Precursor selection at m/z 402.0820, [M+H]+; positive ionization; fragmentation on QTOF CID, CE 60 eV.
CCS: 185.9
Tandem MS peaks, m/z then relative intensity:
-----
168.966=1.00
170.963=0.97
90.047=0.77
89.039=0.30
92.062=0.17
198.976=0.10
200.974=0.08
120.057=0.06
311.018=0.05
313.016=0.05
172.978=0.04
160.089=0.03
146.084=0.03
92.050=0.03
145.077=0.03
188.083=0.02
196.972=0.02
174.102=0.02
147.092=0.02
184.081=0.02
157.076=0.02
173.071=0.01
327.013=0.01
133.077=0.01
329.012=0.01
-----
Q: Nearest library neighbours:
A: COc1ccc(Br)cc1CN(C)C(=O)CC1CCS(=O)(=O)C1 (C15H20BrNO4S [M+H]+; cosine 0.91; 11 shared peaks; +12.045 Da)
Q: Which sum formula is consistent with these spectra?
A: C19H20BrN3O2
Q: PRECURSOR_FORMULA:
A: C19H21BrN3O2+
Q: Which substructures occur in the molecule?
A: methoxy; tertiary amine; benzene ring; pyridine; pyrimidine; aryl bromide
Q: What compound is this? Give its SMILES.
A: COc1ccc(Br)cc1CN(C)Cc1cc(=O)n2cc(C)ccc2n1
